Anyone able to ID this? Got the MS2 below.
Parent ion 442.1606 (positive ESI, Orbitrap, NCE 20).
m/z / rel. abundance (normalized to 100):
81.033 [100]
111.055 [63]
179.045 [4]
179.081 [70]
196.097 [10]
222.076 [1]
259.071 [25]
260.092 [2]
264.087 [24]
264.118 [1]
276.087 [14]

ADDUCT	[M+H]+
FORMULA	C22H23N3O7
SMILES	C1=CC2OC13CN(c1cc(C)on1)C(=O)C3C2C(=O)Nc1cc(OC)c(OC)c(OC)c1
